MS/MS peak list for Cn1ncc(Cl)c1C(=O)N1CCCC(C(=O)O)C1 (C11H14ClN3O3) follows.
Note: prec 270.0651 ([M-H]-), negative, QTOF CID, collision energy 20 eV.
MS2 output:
Moderate (5 to 30%): [87.995]
Intense (over 30%): [115.007 [C4H4ClN2-]	226.075 [C10H13ClN3O-]	270.065 [C11H13ClN3O3-]]
CCS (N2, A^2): 168.3
